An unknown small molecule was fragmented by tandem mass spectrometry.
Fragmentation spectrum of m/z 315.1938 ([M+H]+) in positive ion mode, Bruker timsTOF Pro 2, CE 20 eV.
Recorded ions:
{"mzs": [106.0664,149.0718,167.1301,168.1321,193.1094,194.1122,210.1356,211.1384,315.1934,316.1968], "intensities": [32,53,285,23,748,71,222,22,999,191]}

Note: [M+H]+ assumed; M = 315.1938 - 1.0073 = 314.1865 Da.
For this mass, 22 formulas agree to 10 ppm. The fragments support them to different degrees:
C13H23FN6O2 -0.4 ppm, 88%
C14H27N4O2P -2.0 ppm, 87%
C16H22N6O +3.2 ppm, 87%
C15H26N2O5 +7.5 ppm, 78%
C13H26N6OS -7.5 ppm, 87%
Parsimony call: C16H22N6O (+3.2 ppm, RDBE 9) beats C13H23FN6O2, which covers the fragments equally but needs more heteroatom kinds.
Peak-by-peak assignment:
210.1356 C9H16N5O+, loss of C7H7N
193.1094 C9H13N4O+, loss of C7H10N2
167.1301 C8H15N4+, loss of C8H8N2O
149.0718 C8H9N2O+, loss of C8H14N4
106.0664 C7H8N+, loss of C9H15N5O
Which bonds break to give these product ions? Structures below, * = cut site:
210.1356 *NC(=O)N1CCC(c2nncn2C)CC1
193.1094 *C(=O)N1CCC(c2nncn2C)CC1
167.1301 *N1CCC(c2nncn2C)CC1
149.0718 *C(=O)NC(C)c1cccnc1
Solution: 4-(4-methyl-4H-1,2,4-triazol-3-yl)-N-[1-(pyridin-3-yl)ethyl]piperidine-1-carboxamide (C16H22N6O), SMILES CC(NC(=O)N1CCC(c2nncn2C)CC1)c1cccnc1.
Be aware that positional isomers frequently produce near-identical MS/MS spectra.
